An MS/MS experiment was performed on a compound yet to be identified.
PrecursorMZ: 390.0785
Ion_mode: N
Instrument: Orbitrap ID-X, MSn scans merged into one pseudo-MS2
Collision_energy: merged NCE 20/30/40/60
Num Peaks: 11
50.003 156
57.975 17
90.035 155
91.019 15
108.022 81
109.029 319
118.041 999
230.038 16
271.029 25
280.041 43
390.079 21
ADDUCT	[M-H]-
PRECURSOR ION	C18H12N7O2S-
FORMULA	C18H13N7O2S
SMILES	c1ccc2c(c1)OCC(c1nn3c(Cn4nnc5ccccc54)nnc3s1)O2
